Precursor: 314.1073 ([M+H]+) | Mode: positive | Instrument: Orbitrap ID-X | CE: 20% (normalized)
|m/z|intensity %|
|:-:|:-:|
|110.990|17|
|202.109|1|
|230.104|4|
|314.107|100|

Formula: C15H15N5OS
Which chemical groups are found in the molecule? amide, pyridine, piperazine, thiophene
Name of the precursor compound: 1-(THIOPHENE-2-CARBONYL)-4-{[1,2,4]TRIAZOLO[4,3-A]PYRIDIN-3-YL}PIPERAZINE
Annotation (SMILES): c1cccc2nnc(N3CCN(C(=O)c4cccs4)CC3)n12
